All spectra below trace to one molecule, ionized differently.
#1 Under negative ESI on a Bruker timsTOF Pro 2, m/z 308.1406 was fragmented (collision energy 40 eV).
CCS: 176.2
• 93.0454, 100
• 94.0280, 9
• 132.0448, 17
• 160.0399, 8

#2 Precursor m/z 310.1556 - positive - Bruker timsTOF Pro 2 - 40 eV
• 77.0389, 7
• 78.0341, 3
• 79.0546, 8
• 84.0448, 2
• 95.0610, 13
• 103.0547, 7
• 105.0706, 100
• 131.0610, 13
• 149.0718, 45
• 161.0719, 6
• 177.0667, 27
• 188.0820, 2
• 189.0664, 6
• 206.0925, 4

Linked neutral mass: 309.1479 from 308.1406 as [M-H]-; 309.1483 from 310.1556 as [M+H]+
{"formula": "C18H19N3O2", "fragments": "from the [M-H]- precursor, 160.0399 C9H6NO2-; 132.0448 C8H6NO-; 94.0280 C5H4NO-; 93.0454 C5H5N2-", "smiles": "CC(c1ccccc1)N1CC(C(=O)Nc2ccccn2)CC1=O"}
